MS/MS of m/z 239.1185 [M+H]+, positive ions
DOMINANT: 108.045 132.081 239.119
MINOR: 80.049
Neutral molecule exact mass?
238.1106
So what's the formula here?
C15H14N2O
Main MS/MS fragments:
132.081 C9H10N+, 108.045 C6H6NO+
Proposed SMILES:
O=C(c1cccnc1)N1CCc2ccccc2C1
Which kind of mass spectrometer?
Bruker timsTOF Pro 2
Collision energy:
20 eV
Collision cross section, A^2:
160.2
